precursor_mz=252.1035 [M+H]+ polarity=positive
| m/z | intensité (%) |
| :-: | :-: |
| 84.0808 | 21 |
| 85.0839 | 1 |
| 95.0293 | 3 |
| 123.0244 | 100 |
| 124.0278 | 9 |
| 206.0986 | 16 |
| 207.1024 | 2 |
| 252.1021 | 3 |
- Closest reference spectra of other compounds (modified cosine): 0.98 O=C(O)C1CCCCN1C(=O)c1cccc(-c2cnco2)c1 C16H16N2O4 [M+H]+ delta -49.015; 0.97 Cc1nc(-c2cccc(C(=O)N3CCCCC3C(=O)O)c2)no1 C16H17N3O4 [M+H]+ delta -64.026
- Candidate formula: C13H14FNO3
- Diagnostic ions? 84.0808 = tetrahydropyridinium (piperidine type)
- functional_groups: carboxylic acid; amide; benzene ring; piperidine; aryl fluoride
- Give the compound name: 1-(4-fluorobenzoyl)piperidine-2-carboxylic acid
- Propose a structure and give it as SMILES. O=C(O)C1CCCCN1C(=O)c1ccc(F)cc1
- Instrument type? Bruker timsTOF Pro 2
- Energy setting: 20 eV
- CCS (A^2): 151.3
